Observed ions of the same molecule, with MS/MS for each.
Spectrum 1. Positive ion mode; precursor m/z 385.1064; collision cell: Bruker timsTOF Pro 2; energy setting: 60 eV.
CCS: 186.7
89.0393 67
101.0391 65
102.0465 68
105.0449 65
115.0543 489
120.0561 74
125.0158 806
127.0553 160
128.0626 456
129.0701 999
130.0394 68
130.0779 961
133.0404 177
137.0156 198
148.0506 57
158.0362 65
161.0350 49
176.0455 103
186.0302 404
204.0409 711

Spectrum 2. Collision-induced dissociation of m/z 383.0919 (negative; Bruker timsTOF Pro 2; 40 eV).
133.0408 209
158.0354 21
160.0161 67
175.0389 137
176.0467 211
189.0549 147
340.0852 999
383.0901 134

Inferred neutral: 384.0991 from 385.1064 as [M+H]+, 384.0992 from 383.0919 as [M-H]-
Q: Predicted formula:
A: C19H17ClN4O3
Q: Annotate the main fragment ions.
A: from the [M-H]- precursor, 176.0467 C8H6N3O2-, 160.0161 C7H2N3O2-
Q: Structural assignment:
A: Cc1cc(C(=O)NCC2(c3ccccc3Cl)CC2)nc2nc(O)[nH]c(=O)c12
